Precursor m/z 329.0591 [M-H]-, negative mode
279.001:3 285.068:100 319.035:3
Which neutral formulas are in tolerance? C9H17ClFN4O4P (+1.1 ppm), C11H12ClF5N4 (-2.1 ppm), C7H13F3N8S2 (+2.1 ppm), C16H14N2O4S (-3.2 ppm), C11H9F3N6O3 (-7.4 ppm); 96 CHNOPSFCl formulas within 10 ppm. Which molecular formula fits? C16H14N2O4S. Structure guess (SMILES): Cc1c(C(=O)NCc2nc(C(=O)O)cs2)oc2c(C)cccc12. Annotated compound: 2-{[(3,7-dimethyl-1-benzofuran-2-yl)formamido]methyl}-1,3-thiazole-4-carboxylic acid. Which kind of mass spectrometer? Bruker timsTOF Pro 2. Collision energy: 20 eV. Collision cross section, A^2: 202.1.
